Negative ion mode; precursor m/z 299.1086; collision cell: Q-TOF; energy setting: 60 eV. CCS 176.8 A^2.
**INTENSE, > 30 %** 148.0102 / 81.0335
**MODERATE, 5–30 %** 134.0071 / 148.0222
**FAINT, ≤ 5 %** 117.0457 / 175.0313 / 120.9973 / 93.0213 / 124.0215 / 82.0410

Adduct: [M-H]-
Formula: C14H16N6S
Precursor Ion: C14H15N6S-
Fragments: 148.0222 C8H6NS-; 148.0102 C7H4N2S-; 134.0071 C7H4NS-; 81.0335 C3H3N3-
Groups: tertiary amine, benzene ring, piperazine, thiazole
Smiles: c1ccc2sc(N3CCN(Cc4nc[nH]n4)CC3)nc2c1
